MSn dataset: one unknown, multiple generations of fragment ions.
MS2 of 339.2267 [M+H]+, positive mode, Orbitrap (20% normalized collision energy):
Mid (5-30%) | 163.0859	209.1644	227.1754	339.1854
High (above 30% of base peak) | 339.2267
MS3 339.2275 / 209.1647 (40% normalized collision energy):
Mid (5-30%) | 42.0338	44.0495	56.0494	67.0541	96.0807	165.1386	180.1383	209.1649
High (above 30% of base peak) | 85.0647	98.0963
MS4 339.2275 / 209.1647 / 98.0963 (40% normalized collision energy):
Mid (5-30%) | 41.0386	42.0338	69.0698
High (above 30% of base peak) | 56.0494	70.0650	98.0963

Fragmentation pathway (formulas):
C18H31N2O4+, minus C6H10O3 gives C12H21N2O+, minus C6H9NO gives C6H12N+
- Molecular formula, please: C18H30N2O4
- Best-matching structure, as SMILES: CC1(CNC(=O)C2CCCOC2)CCN(C(=O)C2CCCOC2)C1
